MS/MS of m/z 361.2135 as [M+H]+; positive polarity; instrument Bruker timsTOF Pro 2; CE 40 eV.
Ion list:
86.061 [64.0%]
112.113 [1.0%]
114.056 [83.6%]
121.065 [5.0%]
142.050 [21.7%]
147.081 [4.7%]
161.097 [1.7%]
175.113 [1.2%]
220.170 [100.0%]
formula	C20H28N2O4
groups	amide, lactam, methoxy, benzene ring, piperidine, morpholine
smiles	COc1ccc(CCC2CCN(C(=O)CN3CCOCC3=O)CC2)cc1
